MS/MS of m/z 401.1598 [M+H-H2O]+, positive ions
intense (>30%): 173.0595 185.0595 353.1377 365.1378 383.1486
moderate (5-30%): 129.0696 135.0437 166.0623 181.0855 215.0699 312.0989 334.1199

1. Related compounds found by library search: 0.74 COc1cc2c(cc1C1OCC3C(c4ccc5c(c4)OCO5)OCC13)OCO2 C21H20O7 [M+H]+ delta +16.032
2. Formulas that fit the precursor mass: C22H26O8 (+0.8 ppm), C22H30Cl2F2O (-2.6 ppm), C17H36Cl2N2OS2 (-3.6 ppm); 84 CHNOPSFCl formulas within 5 ppm
3. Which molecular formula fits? C22H26O8
4. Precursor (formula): C22H25O7+
5. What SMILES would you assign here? COc1cc(C2c3cc4c(cc3C(O)C(CO)C2CO)OCO4)cc(OC)c1OC
6. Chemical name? Picropodophyllol
7. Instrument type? Orbitrap ID-X
8. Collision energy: merged NCE 15/20/60
